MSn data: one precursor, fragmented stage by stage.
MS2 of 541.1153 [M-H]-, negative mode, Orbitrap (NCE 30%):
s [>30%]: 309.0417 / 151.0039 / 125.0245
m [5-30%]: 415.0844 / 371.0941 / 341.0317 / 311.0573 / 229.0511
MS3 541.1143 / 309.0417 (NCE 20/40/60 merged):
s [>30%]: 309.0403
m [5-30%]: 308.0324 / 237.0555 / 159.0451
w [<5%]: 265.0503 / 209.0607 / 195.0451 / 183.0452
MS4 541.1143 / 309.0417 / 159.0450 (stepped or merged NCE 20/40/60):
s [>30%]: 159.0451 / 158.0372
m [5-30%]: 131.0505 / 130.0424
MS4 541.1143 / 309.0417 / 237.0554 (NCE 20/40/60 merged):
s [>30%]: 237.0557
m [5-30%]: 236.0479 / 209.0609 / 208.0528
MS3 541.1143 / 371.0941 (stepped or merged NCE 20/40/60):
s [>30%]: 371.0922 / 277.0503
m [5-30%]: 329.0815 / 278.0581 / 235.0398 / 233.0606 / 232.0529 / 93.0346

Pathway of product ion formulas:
C30H21O10-, minus C13H12O4 gives C17H9O6-, minus C7H2O4 gives C10H7O2-
C30H21O10-, minus C13H12O4 gives C17H9O6-, minus C2O3 gives C15H9O3-
C30H21O10-, minus C7H6O5 gives C23H15O5-
1. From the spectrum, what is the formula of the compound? C30H22O10
2. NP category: Shikimates and Phenylpropanoids; Flavonoids; Flavanones
3. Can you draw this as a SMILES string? O=C1c2c(O)cc(O)cc2OC(c2ccc(O)cc2)C1C1C(=O)c2c(O)cc(O)cc2OC1c1ccc(O)cc1
4. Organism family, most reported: Thymelaeaceae
